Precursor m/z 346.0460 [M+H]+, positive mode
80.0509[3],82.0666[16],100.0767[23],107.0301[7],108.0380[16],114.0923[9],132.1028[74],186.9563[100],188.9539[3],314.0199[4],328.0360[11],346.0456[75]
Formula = C14H17BrFNO3
Fragments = 186.9563 C7H5BrF+; 132.1028 C6H14NO2+; 108.0380 C7H5F+; 100.0767 C5H10NO+; 82.0666 C5H8N+
Rdbe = 6
Smiles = COC1CC(CO)N(C(=O)Cc2cc(F)ccc2Br)C1
Instrument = Bruker timsTOF Pro 2
Collision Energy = stepped 20/40/60 eV
Ccs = 165.6
